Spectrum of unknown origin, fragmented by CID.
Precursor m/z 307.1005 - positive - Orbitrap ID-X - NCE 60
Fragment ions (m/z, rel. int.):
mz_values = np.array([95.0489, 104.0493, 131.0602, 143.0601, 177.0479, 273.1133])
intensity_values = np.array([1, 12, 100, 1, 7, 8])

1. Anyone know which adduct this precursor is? [M+H]+
2. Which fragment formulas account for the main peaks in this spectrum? 177.0479 C9H9N2S+; 131.0602 C8H7N2+
3. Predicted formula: C17H14N4S
4. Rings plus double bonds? 13
5. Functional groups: thioether, benzene ring, imidazole, pyrimidine
6. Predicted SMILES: c1(CSc2nc(C)nc3ccccc23)nc2ccccc2[nH]1
